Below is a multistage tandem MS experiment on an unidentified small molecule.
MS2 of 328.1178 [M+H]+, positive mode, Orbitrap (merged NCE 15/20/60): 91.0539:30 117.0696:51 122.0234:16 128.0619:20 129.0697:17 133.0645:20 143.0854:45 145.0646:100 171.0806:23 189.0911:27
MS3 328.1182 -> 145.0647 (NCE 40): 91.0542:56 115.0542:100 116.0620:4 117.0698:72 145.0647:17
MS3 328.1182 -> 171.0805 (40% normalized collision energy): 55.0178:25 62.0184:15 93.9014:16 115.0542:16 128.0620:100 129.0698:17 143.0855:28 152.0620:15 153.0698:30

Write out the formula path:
C18H18NO5+ -(C8H9NO4)-> C10H9O+
C18H18NO5+ -(C6H7NO4)-> C12H11O+
Top-ranked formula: C18H17NO5
So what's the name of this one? 3BDO
Annotated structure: O=C1OC(COc2ccccc2[N+](=O)[O-])CC1Cc1ccccc1
